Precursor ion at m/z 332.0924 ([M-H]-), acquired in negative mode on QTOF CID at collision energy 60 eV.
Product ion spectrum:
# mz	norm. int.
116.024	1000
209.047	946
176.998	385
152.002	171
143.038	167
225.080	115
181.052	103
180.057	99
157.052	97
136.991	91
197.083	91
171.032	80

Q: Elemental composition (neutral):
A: C15H16ClN5O2
Q: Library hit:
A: 5-chloro-6-{[(3-methyl-1,2,4-oxadiazol-5-yl)(oxan-4-yl)methyl]amino}pyridine-3-carbonitrile
Q: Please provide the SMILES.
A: N(c1ncc(C#N)cc1Cl)C(c1nc(C)no1)C1CCOCC1
